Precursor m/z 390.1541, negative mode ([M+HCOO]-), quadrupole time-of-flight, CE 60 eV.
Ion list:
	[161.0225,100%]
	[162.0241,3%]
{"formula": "C17H22F3NO3", "precursor_ion": "C18H23F3NO5-", "smiles": "CCC(CNC(=O)C1CCOCC1)Oc1cccc(C(F)(F)F)c1"}
